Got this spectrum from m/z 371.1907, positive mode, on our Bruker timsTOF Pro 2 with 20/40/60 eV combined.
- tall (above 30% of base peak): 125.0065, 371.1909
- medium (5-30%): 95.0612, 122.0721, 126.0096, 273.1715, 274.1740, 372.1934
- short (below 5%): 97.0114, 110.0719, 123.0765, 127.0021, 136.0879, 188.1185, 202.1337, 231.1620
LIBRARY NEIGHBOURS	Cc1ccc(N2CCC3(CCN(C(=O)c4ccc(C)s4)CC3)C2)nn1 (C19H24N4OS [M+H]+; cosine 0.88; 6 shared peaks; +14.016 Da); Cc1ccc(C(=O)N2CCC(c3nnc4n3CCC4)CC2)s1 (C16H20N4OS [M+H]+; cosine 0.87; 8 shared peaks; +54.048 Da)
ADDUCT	[M+H]+
CANDIDATE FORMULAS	C20H26N4OS (+1.9 ppm), C12H22F4N8O (-5.0 ppm), C14H29Cl2FN6 (+5.3 ppm); 63 CHNOPSFCl formulas within 10 ppm
FORMULA	C20H26N4OS
FRAGMENTS	273.1715 C15H21N4O+; 125.0065 C6H5OS+; 122.0721 C6H8N3+; 97.0114 C5H5S+; 95.0612 C5H7N2+
NAME	3-methyl-8-(6-methylpyridazin-3-yl)-2-(5-methylthiophene-2-carbonyl)-2,8-diazaspiro[4.5]decane
SMILES	Cc1ccc(N2CCC3(CC2)CC(C)N(C(=O)c2ccc(C)s2)C3)nn1
